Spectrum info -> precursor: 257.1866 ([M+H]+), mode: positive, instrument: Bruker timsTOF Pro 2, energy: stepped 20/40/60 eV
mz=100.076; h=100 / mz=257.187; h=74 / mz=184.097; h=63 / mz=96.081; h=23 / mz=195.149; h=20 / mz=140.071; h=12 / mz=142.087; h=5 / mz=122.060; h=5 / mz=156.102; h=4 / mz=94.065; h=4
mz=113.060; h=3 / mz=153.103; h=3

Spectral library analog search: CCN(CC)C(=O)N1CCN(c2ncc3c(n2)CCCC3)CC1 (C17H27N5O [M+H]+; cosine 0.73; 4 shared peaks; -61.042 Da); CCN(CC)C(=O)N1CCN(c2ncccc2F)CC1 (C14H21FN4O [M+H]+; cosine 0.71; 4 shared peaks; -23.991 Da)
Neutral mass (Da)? 256.1787
Give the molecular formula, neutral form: C13H24N2O3
Major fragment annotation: 195.149 C11H19N2O+, 184.097 C9H14NO3+, 156.102 C8H14NO2+, 142.087 C7H12NO2+, 140.071 C7H10NO2+, 122.060 C7H8NO+, 100.076 C5H10NO+, 96.081 C6H10N+
Molecular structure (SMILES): CC(C)N(C)C(=O)N1CCC2(CC1)COCCO2
Annotated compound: N-methyl-N-(propan-2-yl)-1,4-dioxa-9-azaspiro[5.5]undecane-9-carboxamide
